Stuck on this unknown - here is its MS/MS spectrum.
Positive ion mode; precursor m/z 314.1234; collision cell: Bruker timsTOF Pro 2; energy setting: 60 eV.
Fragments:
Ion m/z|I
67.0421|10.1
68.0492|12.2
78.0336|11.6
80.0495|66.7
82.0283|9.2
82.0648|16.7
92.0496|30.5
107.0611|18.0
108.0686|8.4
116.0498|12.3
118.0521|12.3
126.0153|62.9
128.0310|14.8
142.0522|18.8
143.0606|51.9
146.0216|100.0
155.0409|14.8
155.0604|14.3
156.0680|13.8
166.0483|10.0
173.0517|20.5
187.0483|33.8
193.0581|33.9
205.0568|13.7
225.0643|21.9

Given [M+H]+, one obtains M = 314.1234 - 1.0073 = 313.1161 Da.
Got 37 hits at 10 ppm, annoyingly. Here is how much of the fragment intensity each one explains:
C9H16N9O2P -1.1 ppm, 95%
C13H14F3N5O +3.4 ppm, 100%
C15H15N5O3 -4.4 ppm, 92%
In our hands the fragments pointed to C13H14F3N5O: +3.4 ppm, RDBE 8.
Main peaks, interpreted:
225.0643 C11H8F3N2+, loss of C2H7N3O
187.0483 C8H6F3N2+, loss of C5H9N3O
155.0409 C7H5F2N2+, loss of C6H10FN3O
146.0216 C6H3F3N+, loss of C7H12N4O
143.0606 C9H7N2+, loss of C4H8F3N3O
128.0310 C6H4F2N+, loss of C7H11FN4O
126.0153 C6H2F2N+, loss of C7H13FN4O
82.0648 C5H8N+, loss of C8H7F3N4O
80.0495 C5H6N+, loss of C8H9F3N4O
Name: 2-[(3S,4S)-3-methoxy-4-(1H-1,2,3-triazol-4-yl)pyrrolidin-1-yl]-6-(trifluoromethyl)pyridine; Formula: C13H14F3N5O; SMILES: C1C(OC)C(c2c[nH]nn2)CN1c1cccc(C(F)(F)F)n1
Other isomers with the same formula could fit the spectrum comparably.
